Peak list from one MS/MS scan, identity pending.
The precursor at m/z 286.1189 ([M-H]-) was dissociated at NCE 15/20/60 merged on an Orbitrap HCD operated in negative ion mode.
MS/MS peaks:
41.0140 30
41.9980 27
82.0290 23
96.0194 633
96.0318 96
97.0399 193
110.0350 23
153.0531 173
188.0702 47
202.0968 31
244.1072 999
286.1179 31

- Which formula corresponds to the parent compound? C15H17N3O3
- Proposed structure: CC(=O)NC(Cc1ccccc1)C(=O)Nc1cc(C)on1
